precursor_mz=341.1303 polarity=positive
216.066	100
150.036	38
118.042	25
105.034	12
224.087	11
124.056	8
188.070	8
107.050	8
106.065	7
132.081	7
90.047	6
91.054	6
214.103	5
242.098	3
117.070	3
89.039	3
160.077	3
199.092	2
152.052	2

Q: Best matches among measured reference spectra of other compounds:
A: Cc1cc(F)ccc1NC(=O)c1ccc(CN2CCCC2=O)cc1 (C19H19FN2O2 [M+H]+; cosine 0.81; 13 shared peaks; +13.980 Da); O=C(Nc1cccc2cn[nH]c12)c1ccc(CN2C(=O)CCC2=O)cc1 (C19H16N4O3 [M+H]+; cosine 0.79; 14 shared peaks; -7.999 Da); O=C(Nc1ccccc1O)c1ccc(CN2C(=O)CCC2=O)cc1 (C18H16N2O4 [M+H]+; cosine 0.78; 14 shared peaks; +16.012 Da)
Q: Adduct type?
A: [M+H]+
Q: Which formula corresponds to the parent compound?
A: C19H17FN2O3
Q: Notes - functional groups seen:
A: amide, imide, benzene ring, aryl fluoride
Q: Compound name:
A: 4-[(2,5-dioxopyrrolidin-1-yl)methyl]-N-(4-fluoro-2-methylphenyl)benzamide
Q: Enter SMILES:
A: Cc1cc(F)ccc1NC(=O)c1ccc(CN2C(=O)CCC2=O)cc1
Q: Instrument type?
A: Bruker timsTOF Pro 2
Q: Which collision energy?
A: 40 eV
Q: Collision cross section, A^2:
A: 187.1
